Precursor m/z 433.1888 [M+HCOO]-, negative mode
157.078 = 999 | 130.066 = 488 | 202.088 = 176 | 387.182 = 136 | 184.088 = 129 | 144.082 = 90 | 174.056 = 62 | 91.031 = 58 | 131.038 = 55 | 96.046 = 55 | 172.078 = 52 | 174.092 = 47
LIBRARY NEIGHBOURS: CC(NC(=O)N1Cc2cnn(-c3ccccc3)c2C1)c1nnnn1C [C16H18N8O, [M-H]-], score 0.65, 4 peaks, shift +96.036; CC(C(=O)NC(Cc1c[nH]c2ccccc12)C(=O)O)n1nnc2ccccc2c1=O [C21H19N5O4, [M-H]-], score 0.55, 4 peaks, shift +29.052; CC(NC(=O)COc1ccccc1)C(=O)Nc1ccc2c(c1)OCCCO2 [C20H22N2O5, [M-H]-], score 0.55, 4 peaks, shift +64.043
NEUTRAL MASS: 388.1899
CANDIDATE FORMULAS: C23H24N4O2 (+1.7 ppm), C15H25F5N4O2 (+2.1 ppm), C17H35Cl2FN2S (+6.2 ppm), C21H23F3N4 (+8.0 ppm), C19H20N10 (+8.6 ppm); 88 CHNOPSFCl formulas within 10 ppm
FORMULA: C23H24N4O2
PRECURSOR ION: C24H25N4O4-
SMILES: O=C(NC(c1ccccc1)C1CCOC1)N1Cc2cnn(-c3ccccc3)c2C1
INSTRUMENT: Bruker timsTOF Pro 2
COLLISION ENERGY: 40 eV
CCS: 207.6
